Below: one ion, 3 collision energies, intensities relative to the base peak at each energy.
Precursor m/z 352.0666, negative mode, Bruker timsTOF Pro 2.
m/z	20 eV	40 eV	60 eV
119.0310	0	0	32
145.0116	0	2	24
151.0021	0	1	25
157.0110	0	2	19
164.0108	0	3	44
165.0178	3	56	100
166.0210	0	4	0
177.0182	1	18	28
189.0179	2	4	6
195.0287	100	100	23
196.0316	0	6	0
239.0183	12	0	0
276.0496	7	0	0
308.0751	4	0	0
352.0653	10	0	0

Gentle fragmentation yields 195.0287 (C10H8FOS-) as the main ion, while stronger fragmentation makes 165.0178 (C9H6FS-) the main ion.
adduct	[M-H]-
fragments	195.0287 C10H8FOS-; 177.0182 C10H6FS-; 165.0178 C9H6FS-; 157.0110 C10H5S-; 151.0021 C8H4FS-; 145.0116 C9H5S-
formula	C16H16FNO5S
smiles	COCc1c(C(=O)N2CCOCC2C(=O)O)sc2cccc(F)c12
